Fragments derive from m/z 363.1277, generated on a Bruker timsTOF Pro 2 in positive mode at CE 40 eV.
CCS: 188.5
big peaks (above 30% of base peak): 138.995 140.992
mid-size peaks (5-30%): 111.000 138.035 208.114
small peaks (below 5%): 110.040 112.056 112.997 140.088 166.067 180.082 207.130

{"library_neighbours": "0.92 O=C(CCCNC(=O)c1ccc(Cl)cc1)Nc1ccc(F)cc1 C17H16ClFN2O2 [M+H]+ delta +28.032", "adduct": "[M+H]+", "neutral_mass": "362.1197", "formula": "C19H20ClFN2O2", "name": "4-[(4-chlorophenyl)formamido]-N-ethyl-N-(4-fluorophenyl)butanamide", "smiles": "CCN(C(=O)CCCNC(=O)c1ccc(Cl)cc1)c1ccc(F)cc1"}
